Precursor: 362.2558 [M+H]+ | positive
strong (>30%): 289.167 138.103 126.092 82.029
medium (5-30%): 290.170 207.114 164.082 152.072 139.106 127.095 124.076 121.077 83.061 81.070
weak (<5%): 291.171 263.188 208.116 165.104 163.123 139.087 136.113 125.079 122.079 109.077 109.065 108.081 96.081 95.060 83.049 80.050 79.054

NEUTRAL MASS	361.2478
CANDIDATE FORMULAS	C19H31N5O2 (+2.1 ppm), C16H35N5O2S (-7.3 ppm), C17H30F3N5 (+8.8 ppm); 14 CHNOPSFCl formulas within 10 ppm
FORMULA	C19H31N5O2
FRAGMENTS	289.167 C15H21N4O2+; 138.103 C7H12N3+; 126.092 C7H12NO+; 124.076 C7H10NO+; 82.029 C4H4NO+
RDBE	7
SMILES	C1C(n2cc(C)cn2)CN1C(=O)CC1CCCN(C(=O)NCC(C)C)C1
INSTRUMENT	Bruker timsTOF Pro 2
COLLISION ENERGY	40 eV
CCS	196.5
